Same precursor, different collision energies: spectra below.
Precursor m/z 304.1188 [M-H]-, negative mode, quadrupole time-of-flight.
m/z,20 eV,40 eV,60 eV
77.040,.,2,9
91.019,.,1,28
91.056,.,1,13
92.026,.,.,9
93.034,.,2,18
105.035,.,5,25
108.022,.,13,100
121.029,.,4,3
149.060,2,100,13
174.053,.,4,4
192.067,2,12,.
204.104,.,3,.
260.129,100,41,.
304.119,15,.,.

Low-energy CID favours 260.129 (C15H18NO3-), whereas high-energy CID favours 108.022 (C6H4O2-).
Peak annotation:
260.129 C15H18NO3-, 192.067 C10H10NO3-, 149.060 C9H9O2-, 108.022 C6H4O2-, 105.035 C7H5O-, 93.034 C6H5O-, 91.056 C7H7-, 91.019 C6H3O-
Elemental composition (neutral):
C16H19NO5
Structure, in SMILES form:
O=C(O)CC1CCCN1C(=O)c1ccc2c(c1)OCCCO2
